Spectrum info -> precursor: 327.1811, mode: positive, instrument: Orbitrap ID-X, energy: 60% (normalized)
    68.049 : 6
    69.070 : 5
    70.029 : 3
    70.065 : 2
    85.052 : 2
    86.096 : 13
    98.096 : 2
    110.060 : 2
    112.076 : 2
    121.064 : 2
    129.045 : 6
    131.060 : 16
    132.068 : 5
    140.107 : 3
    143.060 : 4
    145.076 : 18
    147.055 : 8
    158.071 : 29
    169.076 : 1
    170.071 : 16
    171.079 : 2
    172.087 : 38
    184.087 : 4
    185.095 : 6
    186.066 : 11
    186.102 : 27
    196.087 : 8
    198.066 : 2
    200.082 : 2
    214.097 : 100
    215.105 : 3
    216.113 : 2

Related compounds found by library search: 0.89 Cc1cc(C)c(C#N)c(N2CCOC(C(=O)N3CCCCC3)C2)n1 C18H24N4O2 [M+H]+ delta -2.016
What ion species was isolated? [M+H]+
Molecular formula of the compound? C18H22N4O2
Fragment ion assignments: 214.097 C12H12N3O+; 172.087 C10H10N3+; 158.071 C9H8N3+
2D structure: O=C(C1CN(c2cnc3ccccc3n2)CCO1)N1CCCCC1
